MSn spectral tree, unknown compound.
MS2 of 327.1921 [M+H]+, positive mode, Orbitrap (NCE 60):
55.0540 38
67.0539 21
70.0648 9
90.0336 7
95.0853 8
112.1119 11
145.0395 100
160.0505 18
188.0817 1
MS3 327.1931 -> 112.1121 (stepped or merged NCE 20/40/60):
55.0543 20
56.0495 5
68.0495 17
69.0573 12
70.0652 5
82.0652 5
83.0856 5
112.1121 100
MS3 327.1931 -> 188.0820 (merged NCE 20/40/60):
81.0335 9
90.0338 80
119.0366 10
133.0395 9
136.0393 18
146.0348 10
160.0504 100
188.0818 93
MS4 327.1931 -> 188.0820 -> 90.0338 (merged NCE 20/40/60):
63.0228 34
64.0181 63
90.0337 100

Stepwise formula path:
C17H23N6O+ -(C10H9N5O)-> C7H14N+
formula: C17H22N6O
smiles: CCn1nnnc1-c1cccc(NC(=O)N2CCC(C3CC3)C2)c1
